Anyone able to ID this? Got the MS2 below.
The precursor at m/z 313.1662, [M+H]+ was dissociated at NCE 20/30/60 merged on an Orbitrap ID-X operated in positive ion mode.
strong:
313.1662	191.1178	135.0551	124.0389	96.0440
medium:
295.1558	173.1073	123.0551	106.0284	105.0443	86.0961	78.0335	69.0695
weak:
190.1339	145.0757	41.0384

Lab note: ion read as [M+H]+, so M = 313.1662 - 1.0073 = 312.1589 Da.
15 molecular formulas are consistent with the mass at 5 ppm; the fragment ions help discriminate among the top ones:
C17H20N4O2 +1.0 ppm, 100%
C14H21FN4O3 -2.7 ppm, 100%
C15H25N2O3P -4.3 ppm, 99%
C16H25ClN2O2 -4.9 ppm, 97%
Tie-break: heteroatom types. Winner C17H20N4O2 (+1.0 ppm, RDBE 10); runner-up C14H21FN4O3 needs more element kinds.
Peak-by-peak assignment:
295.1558 C17H19N4O+, loss of water (H2O)
191.1178 C11H15N2O+, loss of C6H6N2O
135.0551 C7H7N2O+, loss of C10H14N2O
123.0551 C6H7N2O+, loss of C11H14N2O
96.0440 C5H6NO+, loss of C12H15N3O
78.0335 C5H4N+, loss of C12H17N3O2
69.0695 C5H9+, loss of C12H12N4O2
We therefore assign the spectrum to O=C(NCCCCCNC(=O)c1ccccn1)c1ccccn1, a compound of formula C17H20N4O2.
